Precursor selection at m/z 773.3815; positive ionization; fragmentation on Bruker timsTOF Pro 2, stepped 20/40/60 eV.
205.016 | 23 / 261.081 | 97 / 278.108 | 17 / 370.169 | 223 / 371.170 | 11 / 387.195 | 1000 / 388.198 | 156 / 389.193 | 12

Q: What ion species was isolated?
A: [2M+H]+
Q: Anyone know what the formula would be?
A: C21H27ClN4O
Q: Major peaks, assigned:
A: 387.195 C21H28ClN4O+; 370.169 C21H25ClN3O+
Q: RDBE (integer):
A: 10
Q: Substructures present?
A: amide, secondary amine, benzene ring, piperidine, pyrrolidine, pyrazole, aryl chloride
Q: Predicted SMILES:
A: CC(C)(C)n1cc(C(=O)NC2CC3CCC(C2)N3)c(-c2ccccc2Cl)n1
